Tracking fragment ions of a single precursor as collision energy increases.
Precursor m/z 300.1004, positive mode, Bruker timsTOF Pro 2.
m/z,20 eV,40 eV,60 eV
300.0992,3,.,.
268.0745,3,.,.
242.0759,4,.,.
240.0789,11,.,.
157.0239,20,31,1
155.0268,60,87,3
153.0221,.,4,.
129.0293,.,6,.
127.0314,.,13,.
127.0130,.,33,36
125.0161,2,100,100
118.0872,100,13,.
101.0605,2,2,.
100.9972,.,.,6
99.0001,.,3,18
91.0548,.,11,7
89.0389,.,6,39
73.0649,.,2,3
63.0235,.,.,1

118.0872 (C5H12NO2+) is most intense at low collision energy but is overtaken by 125.0161 (C7H6Cl+) at high collision energy.
{"adduct": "[M+H]+", "formula": "C14H18ClNO4", "name": "methyl 2-[2-(5-chloro-2-methoxyphenyl)acetamido]-2-methylpropanoate", "smiles": "COC(=O)C(C)(C)NC(=O)Cc1cc(Cl)ccc1OC"}
